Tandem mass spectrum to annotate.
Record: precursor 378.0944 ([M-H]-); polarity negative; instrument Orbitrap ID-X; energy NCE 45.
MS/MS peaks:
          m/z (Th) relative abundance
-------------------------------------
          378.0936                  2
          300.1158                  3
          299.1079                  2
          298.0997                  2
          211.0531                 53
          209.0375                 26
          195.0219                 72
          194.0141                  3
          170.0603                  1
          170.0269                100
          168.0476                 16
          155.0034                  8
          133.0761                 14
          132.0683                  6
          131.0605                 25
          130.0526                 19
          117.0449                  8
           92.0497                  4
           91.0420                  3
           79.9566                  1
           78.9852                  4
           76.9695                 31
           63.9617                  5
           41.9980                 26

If [M-H]- is correct, the neutral compound is 378.0944 + 1.0073 = 379.1017 Da.
5 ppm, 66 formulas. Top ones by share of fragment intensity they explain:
C11H22N7O2PS2 +0.7 ppm, 98%
C14H19F2N3O5S +0.9 ppm, 99%
C17H21N3O3S2 -2.0 ppm, 100%
C10H18FN9O2S2 +2.1 ppm, 98%
Result: C17H21N3O3S2 (-2.0 ppm, RDBE 9). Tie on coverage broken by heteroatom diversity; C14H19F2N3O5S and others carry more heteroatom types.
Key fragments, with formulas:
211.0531 C9H11N2O2S-, loss of C8H9NOS
209.0375 C9H9N2O2S-, loss of C8H11NOS
195.0219 C8H7N2O2S-, loss of C9H13NOS
170.0269 C7H8NO2S-, loss of C10H12N2OS
168.0476 C8H10NOS-, loss of C9H10N2O2S
131.0605 C8H7N2-, loss of C9H13NO3S2
130.0526 C8H6N2-, loss of C9H14NO3S2
76.9695 CHO2S-, loss of C16H19N3OS
41.9980 CNO-, loss of C16H20N2O2S2; cyanate
These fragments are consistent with N-(4-{N-[(5-propyl-3-thienyl)carbonyl]ethanehydrazonoyl}phenyl)methanesulfonamide, C17H21N3O3S2 (CCCc1cc(C(=O)NN=C(C)c2ccc(NS(C)(=O)=O)cc2)cs1).
